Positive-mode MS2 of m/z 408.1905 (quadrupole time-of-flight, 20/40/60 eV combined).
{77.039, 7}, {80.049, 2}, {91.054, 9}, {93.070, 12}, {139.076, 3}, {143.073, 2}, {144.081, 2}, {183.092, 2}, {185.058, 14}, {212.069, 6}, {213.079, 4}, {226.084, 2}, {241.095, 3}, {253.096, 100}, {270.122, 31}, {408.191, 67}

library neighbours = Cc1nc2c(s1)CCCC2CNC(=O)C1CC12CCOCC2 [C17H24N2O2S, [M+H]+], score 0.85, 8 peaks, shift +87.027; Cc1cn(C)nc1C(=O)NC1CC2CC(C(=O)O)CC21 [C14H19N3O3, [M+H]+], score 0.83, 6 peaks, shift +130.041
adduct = [M+H]+
candidate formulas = C16H27F6N3S (+0.6 ppm), C16H22FN9O3 (+0.6 ppm), C21H24F3N3O2 (+2.9 ppm); 109 CHNOPSFCl formulas within 10 ppm
formula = C21H24F3N3O2
fragments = 270.122 C13H15F3N3+; 253.096 C13H12F3N2+; 93.070 C7H9+; 91.054 C7H7+; 77.039 C6H5+
groups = amide; benzene ring; pyrazole; trifluoromethyl
smiles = n1c(C)cc(C)n1-c1ccc(CNC(=O)C2CC23CCOCC3)c(C(F)(F)F)c1
